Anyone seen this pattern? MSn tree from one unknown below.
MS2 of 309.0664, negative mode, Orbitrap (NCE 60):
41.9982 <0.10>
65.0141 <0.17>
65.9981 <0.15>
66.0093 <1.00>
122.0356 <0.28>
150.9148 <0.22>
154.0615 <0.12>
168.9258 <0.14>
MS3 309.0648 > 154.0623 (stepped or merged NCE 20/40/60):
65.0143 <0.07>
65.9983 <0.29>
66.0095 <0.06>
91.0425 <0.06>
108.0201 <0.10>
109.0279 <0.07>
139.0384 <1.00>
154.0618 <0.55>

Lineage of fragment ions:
C12H13N4O4S- -(C6H5NO2S)-> C6H8N3O2-
adduct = [M-H]-
formula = C12H14N4O4S
smiles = COc1cc(NS(=O)(=O)c2ccc(N)cc2)nc(OC)n1
name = sulfadimethoxine
